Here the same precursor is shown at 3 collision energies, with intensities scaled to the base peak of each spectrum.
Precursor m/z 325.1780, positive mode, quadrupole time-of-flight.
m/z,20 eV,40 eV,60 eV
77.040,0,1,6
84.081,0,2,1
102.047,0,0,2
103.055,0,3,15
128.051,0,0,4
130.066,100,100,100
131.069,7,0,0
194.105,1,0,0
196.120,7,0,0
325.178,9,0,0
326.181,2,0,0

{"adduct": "[M+H]+", "formula": "C17H20N6O", "name": "1-{1-[(1H-indol-7-yl)methyl]piperidin-3-yl}-1H-1,2,4-triazole-3-carboxamide", "smiles": "NC(=O)c1ncn(C2CCCN(Cc3cccc4cc[nH]c34)C2)n1"}
